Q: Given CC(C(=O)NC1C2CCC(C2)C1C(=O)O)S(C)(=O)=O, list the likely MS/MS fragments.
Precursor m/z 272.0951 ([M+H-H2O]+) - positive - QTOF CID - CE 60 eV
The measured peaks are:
93.0339 100
77.0389 29
91.0548 28
121.0653 26
93.0706 14
110.0968 8
96.0449 4
94.0652 3
65.0388 3
103.0547 3
CCS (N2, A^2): 155.9
